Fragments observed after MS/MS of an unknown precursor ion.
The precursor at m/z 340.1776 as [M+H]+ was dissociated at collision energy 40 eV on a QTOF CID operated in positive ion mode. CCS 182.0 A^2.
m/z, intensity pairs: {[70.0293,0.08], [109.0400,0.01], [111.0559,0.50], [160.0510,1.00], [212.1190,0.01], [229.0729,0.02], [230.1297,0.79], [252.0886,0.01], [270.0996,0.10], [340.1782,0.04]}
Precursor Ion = C18H22N5O2+
Formula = C18H21N5O2
Rdbe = 11
Name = 6-methoxy-N-[1-(3-methylbutyl)-1H-1,3-benzodiazol-2-yl]pyrimidine-4-carboxamide
Smiles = COc1cc(C(=O)Nc2nc3ccccc3n2CCC(C)C)ncn1
